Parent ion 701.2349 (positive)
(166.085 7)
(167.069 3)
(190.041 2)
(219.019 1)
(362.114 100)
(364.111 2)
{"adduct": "[2M+Na]+", "neutral_mass": "339.1237", "formula": "C17H22ClNO4", "fragments": "166.085 C7H13NNaO2+", "groups": "carboxylic acid, amide, benzene ring, aryl chloride", "smiles": "C1COC(CC)C1C(=O)NC(CC)(C(=O)O)c1ccc(Cl)cc1", "instrument": "Bruker timsTOF Pro 2", "collision_energy": "20/40/60 eV combined", "ccs": "254.7"}
